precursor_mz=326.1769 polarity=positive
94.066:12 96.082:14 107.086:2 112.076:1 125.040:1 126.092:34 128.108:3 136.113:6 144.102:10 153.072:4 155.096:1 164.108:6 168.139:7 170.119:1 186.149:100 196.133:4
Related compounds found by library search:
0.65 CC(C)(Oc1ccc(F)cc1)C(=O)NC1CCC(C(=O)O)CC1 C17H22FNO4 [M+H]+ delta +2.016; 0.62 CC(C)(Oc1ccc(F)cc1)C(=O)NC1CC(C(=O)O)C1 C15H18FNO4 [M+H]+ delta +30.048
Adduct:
[M+H]+
Write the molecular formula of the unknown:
C17H24FNO4
SMILES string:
COCC1(O)CCN(C(=O)C(C)(C)Oc2ccc(F)cc2)CC1
MS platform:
Bruker timsTOF Pro 2
Energy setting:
40 eV
CCS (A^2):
175.2
